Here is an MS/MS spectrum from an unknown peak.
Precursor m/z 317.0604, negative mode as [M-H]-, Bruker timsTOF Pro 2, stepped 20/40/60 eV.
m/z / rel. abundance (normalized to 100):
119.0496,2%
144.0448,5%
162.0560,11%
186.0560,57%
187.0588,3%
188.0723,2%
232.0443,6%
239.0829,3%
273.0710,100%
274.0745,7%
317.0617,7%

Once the [M-H]- adduct is accounted for, M = 317.0604 + 1.0073 = 318.0677 Da.
Taking C15H14N2O4S from the 80 candidates at 10 ppm (+0.8 ppm error, RDBE 10).
Key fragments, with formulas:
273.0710 C14H13N2O2S-, loss of carbon dioxide (CO2)
162.0560 C9H8NO2-, loss of C6H5NO2S
144.0448 C9H6NO-, loss of C6H7NO3S
Fragmentation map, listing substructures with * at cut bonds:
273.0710 *c1csc(CCNC(=O)c2ccc3c(c2)CCO3)n1
162.0560 *NC(=O)c1ccc2c(c1)CCO2
Assigned: 2-{2-[(2,3-dihydro-1-benzofuran-5-yl)formamido]ethyl}-1,3-thiazole-4-carboxylic acid / C15H14N2O4S / C1Cc2cc(C(=O)NCCc3nc(C(=O)O)cs3)ccc2O1
